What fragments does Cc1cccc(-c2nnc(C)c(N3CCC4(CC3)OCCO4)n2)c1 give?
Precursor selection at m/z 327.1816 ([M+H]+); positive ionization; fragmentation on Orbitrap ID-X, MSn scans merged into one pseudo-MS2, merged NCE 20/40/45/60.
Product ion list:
++, 5-30%: 70.0650 [C4H8N+] 92.0256 [C6H4O+] 118.0650 125.0596 [C7H9O2+] 135.0440 156.0807 | +++, above 30% of base peak: 213.1135 [C12H13N4+] 327.1815 [C18H23N4O2+]
